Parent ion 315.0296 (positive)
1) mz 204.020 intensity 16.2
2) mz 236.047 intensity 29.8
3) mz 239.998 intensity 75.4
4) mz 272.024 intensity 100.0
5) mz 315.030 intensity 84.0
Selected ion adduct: [M+H]+. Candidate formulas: C13H12Cl2N2O3 (-0.6 ppm), C8H10F3N4O2PS (+2.9 ppm), C8H15Cl2F3N2OS (-3.5 ppm), C7H12ClF4N2O3P (+4.2 ppm), C9H4F6N4O2 (-4.8 ppm); 47 CHNOPSFCl formulas within 5 ppm. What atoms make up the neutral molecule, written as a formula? C13H12Cl2N2O3. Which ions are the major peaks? 272.024 C12H12Cl2NO2+, 239.998 C11H8Cl2NO+, 236.047 C12H11ClNO2+, 204.020 C11H7ClNO+. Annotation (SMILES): COC(=O)C1=C(C)NC(=O)NC1c1c(Cl)cccc1Cl. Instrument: Orbitrap ID-X. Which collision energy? NCE 20.
